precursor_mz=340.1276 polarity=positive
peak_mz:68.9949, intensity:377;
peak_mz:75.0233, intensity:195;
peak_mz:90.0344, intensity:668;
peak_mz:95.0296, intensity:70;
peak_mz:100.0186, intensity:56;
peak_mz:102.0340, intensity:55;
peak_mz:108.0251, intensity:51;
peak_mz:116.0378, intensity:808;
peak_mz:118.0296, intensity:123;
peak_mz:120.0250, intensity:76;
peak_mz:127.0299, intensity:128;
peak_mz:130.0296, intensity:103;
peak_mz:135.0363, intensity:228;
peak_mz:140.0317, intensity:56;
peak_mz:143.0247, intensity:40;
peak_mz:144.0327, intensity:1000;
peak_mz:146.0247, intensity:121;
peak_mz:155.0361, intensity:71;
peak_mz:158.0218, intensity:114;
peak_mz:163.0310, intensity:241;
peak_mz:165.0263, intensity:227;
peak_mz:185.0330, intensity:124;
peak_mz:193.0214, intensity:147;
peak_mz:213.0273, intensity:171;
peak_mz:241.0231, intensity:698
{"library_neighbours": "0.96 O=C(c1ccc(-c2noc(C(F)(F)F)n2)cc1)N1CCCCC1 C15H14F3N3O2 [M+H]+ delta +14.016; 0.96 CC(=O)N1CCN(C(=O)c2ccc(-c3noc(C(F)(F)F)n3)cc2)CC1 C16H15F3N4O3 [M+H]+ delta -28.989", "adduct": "[M+H]+", "candidate_formulas": "C19H18FN3S (-0.7 ppm), C12H22ClN3O6 (+1.8 ppm), C16H16F3N3O2 (+2.5 ppm), C13H17N5O6 (+7.2 ppm), C14H15F6N3 (+9.8 ppm); 64 CHNOPSFCl formulas within 10 ppm", "formula": "C16H16F3N3O2", "fragments": "241.0231 C10H4F3N2O2+; 90.0344 C6H4N+; 68.9949 CF3+", "smiles": "O=C(c1ccc(-c2noc(C(F)(F)F)n2)cc1)N1CCCCCC1", "instrument": "Bruker timsTOF Pro 2", "collision_energy": "60 eV", "ccs": "179.7"}
